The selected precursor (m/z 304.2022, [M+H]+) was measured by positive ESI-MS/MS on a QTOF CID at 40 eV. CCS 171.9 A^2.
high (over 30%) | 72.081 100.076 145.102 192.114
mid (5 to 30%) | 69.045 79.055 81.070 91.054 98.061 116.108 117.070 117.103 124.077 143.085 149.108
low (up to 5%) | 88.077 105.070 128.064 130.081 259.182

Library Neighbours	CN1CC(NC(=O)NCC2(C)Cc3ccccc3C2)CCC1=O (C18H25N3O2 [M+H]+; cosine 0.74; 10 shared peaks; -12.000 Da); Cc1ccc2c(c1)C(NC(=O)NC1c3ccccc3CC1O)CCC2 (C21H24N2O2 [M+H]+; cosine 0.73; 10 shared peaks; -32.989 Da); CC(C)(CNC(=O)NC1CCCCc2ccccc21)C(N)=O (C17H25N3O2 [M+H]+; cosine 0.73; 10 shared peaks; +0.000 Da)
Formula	C17H25N3O2
Fragments	192.114 C10H14N3O+; 145.102 C11H13+; 143.085 C11H11+; 117.070 C9H9+; 100.076 C5H10NO+; 98.061 C5H8NO+; 72.081 C4H10N+; 69.045 C3H5N2+
Diagnostic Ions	91.054 = benzyl/tropylium
Smiles	CC1(CNC(=O)NCC(C)(C)C(N)=O)Cc2ccccc2C1
